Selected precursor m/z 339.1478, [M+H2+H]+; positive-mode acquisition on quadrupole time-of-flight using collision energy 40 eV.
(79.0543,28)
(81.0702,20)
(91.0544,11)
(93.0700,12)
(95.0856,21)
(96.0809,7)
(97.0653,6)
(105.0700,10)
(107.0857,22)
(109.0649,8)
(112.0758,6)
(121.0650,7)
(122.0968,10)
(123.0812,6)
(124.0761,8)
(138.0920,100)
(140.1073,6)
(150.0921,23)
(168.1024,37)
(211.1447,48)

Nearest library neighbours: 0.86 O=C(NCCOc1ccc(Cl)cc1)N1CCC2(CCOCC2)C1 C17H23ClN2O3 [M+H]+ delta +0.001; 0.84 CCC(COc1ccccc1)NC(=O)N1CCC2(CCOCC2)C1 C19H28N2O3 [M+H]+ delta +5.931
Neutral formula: C15H20N4O3S
Can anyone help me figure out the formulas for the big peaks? 138.0920 C8H12NO+; 122.0968 C8H12N+; 109.0649 C7H9O+
Can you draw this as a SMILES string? CC(C(=O)N1CCC(c2nnc3ccccn23)CC1)S(C)(=O)=O
